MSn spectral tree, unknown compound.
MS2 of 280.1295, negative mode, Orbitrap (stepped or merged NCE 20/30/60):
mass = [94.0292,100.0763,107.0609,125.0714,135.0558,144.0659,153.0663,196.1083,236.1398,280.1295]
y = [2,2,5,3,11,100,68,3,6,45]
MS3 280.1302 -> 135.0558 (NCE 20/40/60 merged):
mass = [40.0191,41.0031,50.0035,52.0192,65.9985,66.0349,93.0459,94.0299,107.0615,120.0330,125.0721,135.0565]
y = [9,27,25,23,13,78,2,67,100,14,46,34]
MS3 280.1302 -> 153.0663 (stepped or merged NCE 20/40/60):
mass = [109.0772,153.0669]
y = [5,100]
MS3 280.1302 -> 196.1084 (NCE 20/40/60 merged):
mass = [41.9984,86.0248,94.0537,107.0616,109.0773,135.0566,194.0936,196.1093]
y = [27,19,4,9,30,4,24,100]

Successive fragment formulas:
C13H18N3O4- -(C6H11NO3)-> C7H7N2O-
C13H18N3O4- -(C4H4O2)-> C9H14N3O2-
adduct: [M-H]-
formula: C13H19N3O4
smiles: c1(CC(=O)N2CCOC(CC(=O)O)C2)c(C)n[nH]c1C
